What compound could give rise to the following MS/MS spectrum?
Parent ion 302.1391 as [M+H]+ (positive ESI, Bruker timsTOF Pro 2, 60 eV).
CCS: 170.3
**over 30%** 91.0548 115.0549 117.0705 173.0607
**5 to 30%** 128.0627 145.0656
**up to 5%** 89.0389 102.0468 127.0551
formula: C17H19NO4
smiles: Cc1c(C(=O)N2CCC(C)(C(=O)O)C2)oc2c(C)cccc12
name: 1-(3,7-dimethyl-1-benzofuran-2-carbonyl)-3-methylpyrrolidine-3-carboxylic acid
